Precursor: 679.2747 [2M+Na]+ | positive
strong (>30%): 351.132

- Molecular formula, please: C18H20N2O4
- Instrument: Bruker timsTOF Pro 2
- Collision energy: 60 eV
- Collision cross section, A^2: 253.4
